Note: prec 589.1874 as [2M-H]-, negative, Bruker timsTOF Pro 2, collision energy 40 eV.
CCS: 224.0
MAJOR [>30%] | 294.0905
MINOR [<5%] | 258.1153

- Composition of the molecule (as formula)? C15H18ClNO3
- Precursor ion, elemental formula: C30H35Cl2N2O6-
- Determine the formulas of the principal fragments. 294.0905 C15H17ClNO3-
- Inferred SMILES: O=C(Cc1ccc(O)cc1Cl)N1CC2CCC(O)C2C1
